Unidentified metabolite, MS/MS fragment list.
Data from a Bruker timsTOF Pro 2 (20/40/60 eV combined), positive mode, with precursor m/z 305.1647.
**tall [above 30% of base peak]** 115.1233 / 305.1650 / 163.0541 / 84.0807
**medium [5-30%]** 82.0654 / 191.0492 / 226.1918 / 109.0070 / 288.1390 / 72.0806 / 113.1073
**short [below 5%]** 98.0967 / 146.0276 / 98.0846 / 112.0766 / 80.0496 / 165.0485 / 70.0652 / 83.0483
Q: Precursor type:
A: [M+H]+
Q: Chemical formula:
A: C12H24N4O3S
Q: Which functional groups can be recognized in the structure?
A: amide; tertiary amine; sulfonamide; piperidine; piperazine
Q: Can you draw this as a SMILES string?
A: S(N)(=O)(=O)N1CCC(C(=O)N2CCN(C)CC2C)CC1
